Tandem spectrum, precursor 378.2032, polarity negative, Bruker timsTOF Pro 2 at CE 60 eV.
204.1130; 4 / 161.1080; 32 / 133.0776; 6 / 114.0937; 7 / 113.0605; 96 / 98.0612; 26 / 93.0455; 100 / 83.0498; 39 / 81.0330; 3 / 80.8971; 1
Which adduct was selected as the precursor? [M+HCOO]-. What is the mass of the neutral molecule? 333.2052. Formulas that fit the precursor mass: C18H27N3O3 (-0.7 ppm), C18H30ClF2N (+4.5 ppm), C16H26F3N3O (+6.6 ppm), C14H23N9O (+7.3 ppm); 16 CHNOPSFCl formulas within 10 ppm. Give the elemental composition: C18H27N3O3. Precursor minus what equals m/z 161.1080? C9H15NO5. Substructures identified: amide; alcohol; pyridine; pyrrolidine. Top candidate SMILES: CC1CN(c2ccccn2)CC1C(=O)NCC1(CO)CCOCC1. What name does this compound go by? (3S,4S)-N-{[4-(hydroxymethyl)oxan-4-yl]methyl}-4-methyl-1-(pyridin-2-yl)pyrrolidine-3-carboxamide.
